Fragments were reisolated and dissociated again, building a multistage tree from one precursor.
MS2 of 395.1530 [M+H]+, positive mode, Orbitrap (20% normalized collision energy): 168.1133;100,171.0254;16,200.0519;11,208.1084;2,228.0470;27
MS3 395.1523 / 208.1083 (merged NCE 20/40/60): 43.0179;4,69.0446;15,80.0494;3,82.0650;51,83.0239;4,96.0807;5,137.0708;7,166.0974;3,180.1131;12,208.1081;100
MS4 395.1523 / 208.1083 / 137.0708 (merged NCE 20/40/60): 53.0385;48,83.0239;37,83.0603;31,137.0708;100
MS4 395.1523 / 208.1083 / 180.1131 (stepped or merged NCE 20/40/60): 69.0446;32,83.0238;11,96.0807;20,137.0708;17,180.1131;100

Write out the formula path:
C18H21F2N4O4+, minus C8H7F2NO2 gives C10H14N3O2+, minus C3H5NO gives C7H9N2O+
C18H21F2N4O4+, minus C8H7F2NO2 gives C10H14N3O2+, minus CO gives C9H14N3O+
{"formula": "C18H20F2N4O4", "smiles": "Cc1noc(C2CCN(C(=O)CNC(=O)c3ccccc3OC(F)F)CC2)n1"}
